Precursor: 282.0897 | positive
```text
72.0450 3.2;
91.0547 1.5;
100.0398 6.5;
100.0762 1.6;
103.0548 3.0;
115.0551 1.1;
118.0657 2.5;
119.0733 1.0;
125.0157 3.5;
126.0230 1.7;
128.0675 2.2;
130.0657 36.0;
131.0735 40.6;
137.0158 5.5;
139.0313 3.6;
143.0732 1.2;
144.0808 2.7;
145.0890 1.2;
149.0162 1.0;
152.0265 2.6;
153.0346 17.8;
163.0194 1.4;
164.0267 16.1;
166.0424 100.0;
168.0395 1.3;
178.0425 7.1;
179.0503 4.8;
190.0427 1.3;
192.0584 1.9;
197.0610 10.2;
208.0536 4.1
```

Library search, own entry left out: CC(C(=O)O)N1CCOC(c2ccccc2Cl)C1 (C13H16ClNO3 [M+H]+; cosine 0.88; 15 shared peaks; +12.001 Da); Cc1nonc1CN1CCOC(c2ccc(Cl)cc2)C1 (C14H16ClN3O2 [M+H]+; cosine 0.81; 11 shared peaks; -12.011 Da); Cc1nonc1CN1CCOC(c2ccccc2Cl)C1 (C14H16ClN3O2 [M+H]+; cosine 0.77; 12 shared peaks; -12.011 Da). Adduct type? [M+H]+. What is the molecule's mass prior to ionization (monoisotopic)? 281.0819. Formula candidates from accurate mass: C10H17FNO5P (-1.5 ppm), C14H16ClNO3 (+2.0 ppm), C7H13ClFN7O2 (+7.5 ppm), C10H20NO4PS (-9.4 ppm); 33 CHNOPSFCl formulas within 10 ppm. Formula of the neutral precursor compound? C14H16ClNO3. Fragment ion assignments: 197.0610 C13H9O2+; 178.0425 C10H9ClN+; 166.0424 C9H9ClN+; 164.0267 C9H7ClN+; 137.0158 C8H6Cl+; 131.0735 C9H9N+; 130.0657 C9H8N+; 100.0398 C4H6NO2+. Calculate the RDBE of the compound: 7. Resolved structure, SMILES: O=C1OCCC1N1CCOC(c2ccc(Cl)cc2)C1. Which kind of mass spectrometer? Bruker timsTOF Pro 2. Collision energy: 40 eV. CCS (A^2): 167.7.
